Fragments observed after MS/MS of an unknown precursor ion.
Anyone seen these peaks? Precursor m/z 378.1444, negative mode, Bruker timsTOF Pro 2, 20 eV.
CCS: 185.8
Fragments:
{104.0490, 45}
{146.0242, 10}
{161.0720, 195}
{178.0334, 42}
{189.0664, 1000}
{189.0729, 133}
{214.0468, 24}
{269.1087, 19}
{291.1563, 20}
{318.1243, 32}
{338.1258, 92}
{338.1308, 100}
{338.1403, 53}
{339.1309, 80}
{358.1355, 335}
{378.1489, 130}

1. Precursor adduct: [M-H]-
2. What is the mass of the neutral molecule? 379.1508
3. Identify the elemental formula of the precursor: C19H19F3N3O2-
4. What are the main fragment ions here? 338.1308 C19H17FN3O2-, 161.0720 C9H9N2O-
5. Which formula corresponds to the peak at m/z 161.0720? C9H9N2O-
6. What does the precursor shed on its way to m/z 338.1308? F2H2
7. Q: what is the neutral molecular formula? C19H20F3N3O2
8. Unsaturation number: 10
9. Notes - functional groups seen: amide; urea; benzene ring; trifluoromethyl
10. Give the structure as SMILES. CNC(=O)c1cccc(CNC(=O)NC(C)c2ccc(C(F)(F)F)cc2)c1
